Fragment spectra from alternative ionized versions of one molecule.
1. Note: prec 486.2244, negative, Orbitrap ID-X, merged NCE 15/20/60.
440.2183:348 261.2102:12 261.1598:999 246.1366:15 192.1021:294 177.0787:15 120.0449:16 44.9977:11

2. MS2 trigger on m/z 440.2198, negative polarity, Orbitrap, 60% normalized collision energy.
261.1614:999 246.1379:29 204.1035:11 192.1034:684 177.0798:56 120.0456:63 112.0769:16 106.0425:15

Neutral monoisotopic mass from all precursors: 441.2262 from 486.2244 as [M+HCOO]-; 441.2271 from 440.2198 as [M-H]-.
Anyone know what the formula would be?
C24H31N3O5
Q: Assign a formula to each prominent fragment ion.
from the [M+HCOO]- precursor, 440.2183 C24H30N3O5-, 261.1598 C15H21N2O2-, 192.1021 C11H14NO2-
Q: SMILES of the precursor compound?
C1CCC(C)(C(=O)NCc2cccc(OC)c2)CN1C(=O)Nc1cc(OC)cc(OC)c1
Which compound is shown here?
N1-(3,5-DIMETHOXYPHENYL)-N3-[(3-METHOXYPHENYL)METHYL]-3-METHYLPIPERIDINE-1,3-DICARBOXAMIDE
